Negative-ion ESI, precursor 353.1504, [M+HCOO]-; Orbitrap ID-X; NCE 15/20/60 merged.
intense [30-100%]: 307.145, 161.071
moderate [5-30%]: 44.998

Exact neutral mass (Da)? 308.1525. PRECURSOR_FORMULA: C20H21N2O4-. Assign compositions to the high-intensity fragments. 307.145 C19H19N2O2-. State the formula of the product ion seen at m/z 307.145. C19H19N2O2-. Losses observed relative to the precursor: CH2O2 (formic acid from the adduct) to 307.145. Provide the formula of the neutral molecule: C19H20N2O2. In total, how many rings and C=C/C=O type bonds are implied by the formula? 11. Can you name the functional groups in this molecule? amide, lactam, benzene ring. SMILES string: O=C(CCCc1ccccc1)Nc1ccc2c(c1)CCC(=O)N2. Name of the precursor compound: N-(2-oxo-1,2,3,4-tetrahydroquinolin-6-yl)-4-phenylbutanamide.
